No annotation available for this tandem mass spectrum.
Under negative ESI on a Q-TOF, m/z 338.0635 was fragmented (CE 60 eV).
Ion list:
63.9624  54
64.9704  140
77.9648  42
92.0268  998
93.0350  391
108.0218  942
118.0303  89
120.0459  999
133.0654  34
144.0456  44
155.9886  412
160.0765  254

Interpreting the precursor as [M-H]- gives M = 338.0635 + 1.0073, i.e. 339.0708 Da.
Got 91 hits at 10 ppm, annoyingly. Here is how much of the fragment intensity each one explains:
C13H19ClFNO4S +0.1 ppm, 99%
C12H19FNO5PS +0.6 ppm, 100%
C14H17N3O3S2 -1.1 ppm, 100%
C11H15F2N3O5S +2.1 ppm, 100%
C16H18ClNO3S +3.5 ppm, 100%
Rather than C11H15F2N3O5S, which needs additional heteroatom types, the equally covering C14H17N3O3S2 is selected (-1.1 ppm, RDBE 8).
Candidate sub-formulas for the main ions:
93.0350 C6H5O-, loss of C8H11N3O2S2
77.9648 NO2S-, loss of C14H16N2OS
64.9704 HO2S-, loss of C14H15N3OS
63.9624 O2S-, loss of C14H16N3OS
Spectrum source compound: s1c(C)nnc1COc1ccc(S(=O)(=O)NCC2CC2)cc1, C14H17N3O3S2.
